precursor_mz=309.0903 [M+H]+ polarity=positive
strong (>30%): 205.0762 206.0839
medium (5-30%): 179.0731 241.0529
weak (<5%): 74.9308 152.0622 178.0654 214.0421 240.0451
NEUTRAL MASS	308.0829
FORMULA	C17H13ClN4
PRECURSOR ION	C17H14ClN4+
FRAGMENTS	241.0529 C14H10ClN2+; 206.0839 C14H10N2+; 205.0762 C14H9N2+
SMILES	Clc1cccc(C(c2ccc3nc[nH]c3c2)n2ccnc2)c1
NAME	Liarozole
INSTRUMENT	Orbitrap ID-X
COLLISION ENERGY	NCE 60%
